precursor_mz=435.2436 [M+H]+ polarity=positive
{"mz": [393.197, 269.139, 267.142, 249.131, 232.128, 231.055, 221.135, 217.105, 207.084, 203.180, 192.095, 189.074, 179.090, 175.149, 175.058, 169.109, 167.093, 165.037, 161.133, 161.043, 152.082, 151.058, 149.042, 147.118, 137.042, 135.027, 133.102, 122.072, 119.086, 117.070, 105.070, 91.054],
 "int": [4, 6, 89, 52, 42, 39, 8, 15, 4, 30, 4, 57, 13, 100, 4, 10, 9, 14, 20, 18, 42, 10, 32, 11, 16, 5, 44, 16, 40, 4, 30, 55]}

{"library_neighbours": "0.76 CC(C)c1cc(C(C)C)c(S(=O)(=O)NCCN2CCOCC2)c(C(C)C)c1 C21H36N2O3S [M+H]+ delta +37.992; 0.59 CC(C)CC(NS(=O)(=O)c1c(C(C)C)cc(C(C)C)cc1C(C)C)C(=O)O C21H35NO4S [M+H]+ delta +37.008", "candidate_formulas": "C22H34N4O3S (+2.7 ppm), C15H28F6N8 (+5.1 ppm), C18H30N10OS (+8.9 ppm); 102 CHNOPSFCl formulas within 10 ppm", "formula": "C22H34N4O3S", "fragments": "267.142 C15H23O2S+; 249.131 C15H21OS+; 231.055 C7H11N4O3S+; 203.180 C15H23+; 161.133 C12H17+; 152.082 C7H10N3O+; 122.072 C6H8N3+; 91.054 C7H7+", "diagnostic_ions": "91.054 = benzyl/tropylium", "smiles": "CC(C)c1cc(C(C)C)c(S(=O)(=O)NCc2nnc(C3CCOC3)[nH]2)c(C(C)C)c1", "instrument": "Bruker timsTOF Pro 2", "collision_energy": "40 eV", "ccs": "215.1"}
